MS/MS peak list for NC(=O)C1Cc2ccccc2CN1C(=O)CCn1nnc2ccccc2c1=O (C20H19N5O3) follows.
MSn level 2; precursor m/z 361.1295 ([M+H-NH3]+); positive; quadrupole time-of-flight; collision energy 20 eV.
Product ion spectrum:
high, >30%:
214.087 [C13H12NO2+]	202.062 [C10H8N3O2+]	186.092 [C12H12NO+]
mid, 5-30%:
174.056 [C10H8NO2+]	146.024	132.082 [C9H10N+]	132.045 [C8H6NO+]
low, <5%:
146.061 [C9H8NO+]	120.046
CCS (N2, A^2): 188.9
